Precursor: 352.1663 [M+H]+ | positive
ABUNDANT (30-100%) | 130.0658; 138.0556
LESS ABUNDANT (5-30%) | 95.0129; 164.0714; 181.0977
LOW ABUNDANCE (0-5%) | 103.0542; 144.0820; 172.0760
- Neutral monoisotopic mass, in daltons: 351.1583
- Which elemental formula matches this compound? C20H21N3O3
- Which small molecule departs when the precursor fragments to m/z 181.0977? C11H9NO
- 2D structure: O=C(CCc1c[nH]c2ccccc12)N1CCN(C(=O)c2ccco2)CC1
- Known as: 1-[4-(furan-2-carbonyl)piperazin-1-yl]-3-(1H-indol-3-yl)propan-1-one
- Which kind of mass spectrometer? Bruker timsTOF Pro 2
- Which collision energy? 40 eV
- Collision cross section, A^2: 182.3
